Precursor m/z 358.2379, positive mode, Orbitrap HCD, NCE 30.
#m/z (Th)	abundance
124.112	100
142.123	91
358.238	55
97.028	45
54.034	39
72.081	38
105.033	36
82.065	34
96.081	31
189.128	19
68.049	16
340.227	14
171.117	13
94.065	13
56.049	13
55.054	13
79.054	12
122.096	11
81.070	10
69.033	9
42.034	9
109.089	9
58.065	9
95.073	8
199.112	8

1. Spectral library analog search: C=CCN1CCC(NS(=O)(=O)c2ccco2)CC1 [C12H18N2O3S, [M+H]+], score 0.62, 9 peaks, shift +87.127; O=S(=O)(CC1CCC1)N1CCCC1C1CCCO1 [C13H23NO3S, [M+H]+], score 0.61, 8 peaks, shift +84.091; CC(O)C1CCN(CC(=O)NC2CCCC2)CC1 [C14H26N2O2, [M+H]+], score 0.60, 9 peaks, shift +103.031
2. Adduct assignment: [M+H]+
3. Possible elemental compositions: C13H33FN5O3P (+0.3 ppm), C22H31NO3 (+0.6 ppm), C20H33F2NS (+1.2 ppm), C12H29F2N7O3 (+1.8 ppm); 13 CHNOPSFCl formulas within 5 ppm
4. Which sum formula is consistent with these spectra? C22H31NO3
5. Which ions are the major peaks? 142.123 C8H16NO+; 124.112 C8H14N+; 97.028 C5H5O2+; 72.081 C4H10N+; 54.034 C3H4N+
6. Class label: Benzenoids > Benzene and substituted derivatives
7. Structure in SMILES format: C(C)N(CC)CC#CCOC(=O)C(O)(c1ccccc1)C1CCCCC1
8. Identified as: oxybutynin
